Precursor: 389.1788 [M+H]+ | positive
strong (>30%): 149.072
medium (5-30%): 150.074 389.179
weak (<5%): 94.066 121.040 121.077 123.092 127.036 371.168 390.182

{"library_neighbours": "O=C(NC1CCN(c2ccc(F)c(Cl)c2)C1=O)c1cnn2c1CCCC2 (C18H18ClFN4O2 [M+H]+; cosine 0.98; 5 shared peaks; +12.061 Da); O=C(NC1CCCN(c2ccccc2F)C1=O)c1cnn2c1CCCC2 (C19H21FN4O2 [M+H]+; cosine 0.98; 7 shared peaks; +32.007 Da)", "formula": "C20H22F2N4O2", "precursor_ion": "C20H23F2N4O2+", "smiles": "O=C(NC1CCCN(Cc2ccc(F)cc2F)C1=O)c1cnn2c1CCCC2", "name": "N-{1-[(2,4-difluorophenyl)methyl]-2-oxopiperidin-3-yl}-4H,5H,6H,7H-pyrazolo[1,5-a]pyridine-3-carboxamide", "instrument": "Bruker timsTOF Pro 2", "collision_energy": "20/40/60 eV combined", "ccs": "194.9"}
